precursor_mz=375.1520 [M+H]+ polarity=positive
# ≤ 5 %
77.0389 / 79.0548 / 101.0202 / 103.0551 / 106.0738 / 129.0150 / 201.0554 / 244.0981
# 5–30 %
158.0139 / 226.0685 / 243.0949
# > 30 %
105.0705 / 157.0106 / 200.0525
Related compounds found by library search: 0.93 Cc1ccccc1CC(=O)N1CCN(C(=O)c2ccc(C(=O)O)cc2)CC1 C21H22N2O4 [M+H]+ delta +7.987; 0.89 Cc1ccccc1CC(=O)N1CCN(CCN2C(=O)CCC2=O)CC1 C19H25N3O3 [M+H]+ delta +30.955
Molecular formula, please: C20H20F2N2O3
Which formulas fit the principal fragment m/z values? 243.0949 C11H13F2N2O2+, 226.0685 C11H10F2NO2+, 200.0525 C9H8F2NO2+, 157.0106 C7H3F2O2+
Q: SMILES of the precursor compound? Cc1ccc(CC(=O)N2CCN(C(=O)c3c(F)ccc(O)c3F)CC2)cc1
Instrument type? Bruker timsTOF Pro 2
Collision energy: 40 eV
CCS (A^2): 191.7
